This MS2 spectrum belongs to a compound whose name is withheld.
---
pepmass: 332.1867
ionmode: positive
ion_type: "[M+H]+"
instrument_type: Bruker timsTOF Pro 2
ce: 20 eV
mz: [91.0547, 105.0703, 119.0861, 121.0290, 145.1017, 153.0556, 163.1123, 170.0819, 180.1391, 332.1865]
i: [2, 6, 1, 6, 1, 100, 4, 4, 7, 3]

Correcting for [M+H]+, the parent compound comes out at 332.1867 - 1.0073 = 331.1794 Da.
The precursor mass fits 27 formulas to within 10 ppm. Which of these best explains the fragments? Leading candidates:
C19H25NO4 +3.2 ppm, 100%
C13H26N5O3P +6.3 ppm, 100%
C12H22FN7O3 +7.9 ppm, 100%
Tie-break: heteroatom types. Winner C19H25NO4 (+3.2 ppm, RDBE 8); runner-up C13H26N5O3P needs more element kinds.
Can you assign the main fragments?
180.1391 C11H18NO+, loss of C8H8O3
170.0819 C8H12NO3+, loss of C11H14O
163.1123 C11H15O+, loss of C8H11NO3
153.0556 C8H9O3+, loss of C11H17NO
121.0290 C7H5O2+, loss of C12H21NO2
105.0703 C8H9+, loss of C11H17NO4
Result: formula C19H25NO4, SMILES COC(=O)c1cc(CNC(c2ccccc2)C(C)(C)CO)oc1C
